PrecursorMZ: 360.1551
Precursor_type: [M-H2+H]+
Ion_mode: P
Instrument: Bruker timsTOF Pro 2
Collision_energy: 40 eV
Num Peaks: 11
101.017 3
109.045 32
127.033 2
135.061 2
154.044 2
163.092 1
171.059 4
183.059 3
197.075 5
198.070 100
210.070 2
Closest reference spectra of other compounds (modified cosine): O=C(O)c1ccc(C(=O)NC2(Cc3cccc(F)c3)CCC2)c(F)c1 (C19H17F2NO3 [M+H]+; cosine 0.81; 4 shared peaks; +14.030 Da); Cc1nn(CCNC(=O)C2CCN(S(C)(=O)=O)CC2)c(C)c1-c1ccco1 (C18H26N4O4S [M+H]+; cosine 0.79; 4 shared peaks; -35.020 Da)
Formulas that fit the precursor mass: C19H24FN3OS (+2.9 ppm), C18H26ClF2NO2 (+4.0 ppm), C12H28ClN3O7 (+5.2 ppm); 64 CHNOPSFCl formulas within 10 ppm
Neutral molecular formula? C19H24FN3OS
Key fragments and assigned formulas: 198.070 C8H12N3OS+, 183.059 C8H11N2OS+, 171.059 C7H11N2OS+, 109.045 C7H6F+
Structure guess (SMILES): Fc1cccc(CC2(NCc3cnc(N4CCOCC4)s3)CCC2)c1
